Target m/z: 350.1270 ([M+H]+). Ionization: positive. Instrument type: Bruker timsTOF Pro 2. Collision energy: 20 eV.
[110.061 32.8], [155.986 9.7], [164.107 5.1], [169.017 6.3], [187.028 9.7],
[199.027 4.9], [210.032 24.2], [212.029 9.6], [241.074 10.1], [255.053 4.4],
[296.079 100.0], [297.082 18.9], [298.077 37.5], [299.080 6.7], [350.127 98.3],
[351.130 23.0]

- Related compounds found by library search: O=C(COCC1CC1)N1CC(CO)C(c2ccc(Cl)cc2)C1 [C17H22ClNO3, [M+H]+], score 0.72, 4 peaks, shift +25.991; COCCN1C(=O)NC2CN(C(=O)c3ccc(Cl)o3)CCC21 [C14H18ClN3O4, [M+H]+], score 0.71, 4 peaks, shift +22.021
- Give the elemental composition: C17H20ClN3O3
- Peak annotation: 296.079 C13H15ClN3O3+; 241.074 C11H14ClN2O2+; 210.032 C10H9ClNO2+; 199.027 C8H8ClN2O2+; 187.028 C7H8ClN2O2+; 169.017 C7H6ClN2O+; 155.986 C6H3ClNO2+; 110.061 C6H8NO+
- What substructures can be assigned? amide; pyridine; aryl chloride
- SMILES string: Cc1noc(C)c1CN(C)C(=O)c1cnc(OCC2CC2)c(Cl)c1
- Putative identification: 5-chloro-6-(cyclopropylmethoxy)-N-[(3,5-dimethyl-1,2-oxazol-4-yl)methyl]-N-methylpyridine-3-carboxamide
